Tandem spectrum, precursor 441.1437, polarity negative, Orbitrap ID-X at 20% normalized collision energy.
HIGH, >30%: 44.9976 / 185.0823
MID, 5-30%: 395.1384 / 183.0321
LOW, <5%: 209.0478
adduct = [M+HCOO]-
neutral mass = 396.1465
formula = C20H21ClN6O
neutral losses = CH2O2 (formic acid from the adduct) to 395.1384
rdbe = 13
groups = urea, benzene ring, pyrazole, aryl chloride
smiles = O=C(NCCn1nc(-c2cnccn2)cc1C1CC1)NCc1ccc(Cl)cc1
